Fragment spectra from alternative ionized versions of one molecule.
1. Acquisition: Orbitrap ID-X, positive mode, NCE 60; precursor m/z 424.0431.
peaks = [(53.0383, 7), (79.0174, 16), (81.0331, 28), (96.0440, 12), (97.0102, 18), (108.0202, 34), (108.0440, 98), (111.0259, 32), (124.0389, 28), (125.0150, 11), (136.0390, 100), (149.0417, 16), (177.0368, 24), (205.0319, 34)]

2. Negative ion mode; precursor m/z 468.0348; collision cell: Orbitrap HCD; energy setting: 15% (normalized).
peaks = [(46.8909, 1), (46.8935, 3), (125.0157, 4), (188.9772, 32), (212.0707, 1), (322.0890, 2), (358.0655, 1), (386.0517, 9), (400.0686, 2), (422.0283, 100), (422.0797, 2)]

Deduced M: 423.0358 from 424.0431 as [M+H]+; 423.0366 from 468.0348 as [M+HCOO]-.
Formula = C19H18ClNO4S2
Fragments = from the [M+H]+ precursor, 205.0319 C11H9O2S+; 136.0390 C7H6NO2+; 124.0389 C6H6NO2+; 111.0259 C6H7S+; 108.0440 C6H6NO+
Smiles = O=C(NCCc1cccs1)c1ccc(CS(=O)(=O)Cc2ccccc2Cl)o1
